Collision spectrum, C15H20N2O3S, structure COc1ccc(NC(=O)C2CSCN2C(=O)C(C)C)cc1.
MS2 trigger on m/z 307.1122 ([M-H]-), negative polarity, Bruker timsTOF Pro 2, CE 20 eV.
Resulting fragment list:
- Mz=112.0752 height=12
- Mz=128.0534 height=7
- Mz=177.0658 height=7
- Mz=191.0783 height=24
- Mz=191.0826 height=36
- Mz=191.0870 height=28
- Mz=208.0119 height=3
- Mz=208.0448 height=78
- Mz=237.0708 height=100
- Mz=307.1139 height=45
